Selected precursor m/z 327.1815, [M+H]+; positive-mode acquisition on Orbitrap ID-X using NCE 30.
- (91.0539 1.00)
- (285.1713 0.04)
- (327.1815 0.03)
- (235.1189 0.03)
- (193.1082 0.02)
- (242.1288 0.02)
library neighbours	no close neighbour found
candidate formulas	C18H22N4O2 (-0.2 ppm), C10H26N6O4S (+1.8 ppm), C15H28F2O3S (+4.6 ppm); 17 CHNOPSFCl formulas within 5 ppm
formula	C18H22N4O2
fragments	285.1713 C16H21N4O+; 91.0539 C7H7+
diagnostic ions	91.0539 = benzyl/tropylium
rdbe	10
smiles	CC(=O)N1CCN(c2nc(C)cc(OCc3ccccc3)n2)CC1
